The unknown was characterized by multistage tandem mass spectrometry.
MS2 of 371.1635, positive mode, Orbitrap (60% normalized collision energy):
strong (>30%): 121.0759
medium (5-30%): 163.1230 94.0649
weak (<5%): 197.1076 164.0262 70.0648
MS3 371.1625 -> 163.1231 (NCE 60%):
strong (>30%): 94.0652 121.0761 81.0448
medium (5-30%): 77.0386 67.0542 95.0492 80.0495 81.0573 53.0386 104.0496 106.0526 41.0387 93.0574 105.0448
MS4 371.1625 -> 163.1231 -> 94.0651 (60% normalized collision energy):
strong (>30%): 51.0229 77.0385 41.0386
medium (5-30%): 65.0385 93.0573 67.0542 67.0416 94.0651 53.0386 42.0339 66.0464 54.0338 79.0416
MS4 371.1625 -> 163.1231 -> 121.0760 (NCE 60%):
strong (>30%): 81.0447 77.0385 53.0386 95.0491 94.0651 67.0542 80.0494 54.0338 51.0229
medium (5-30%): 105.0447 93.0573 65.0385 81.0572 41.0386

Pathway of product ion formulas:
C20H24ClN4O+ -(C10H9ClN2O)-> C10H15N2+ -(C4H7N)-> C6H8N+
C20H24ClN4O+ -(C10H9ClN2O)-> C10H15N2+ -(C3H6)-> C7H9N2+
Adduct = [M+H]+
Formula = C20H23ClN4O
Smiles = CC(C)n1cc2c(n1)C(NC(=O)Cc1c[nH]c3cccc(Cl)c13)CCC2
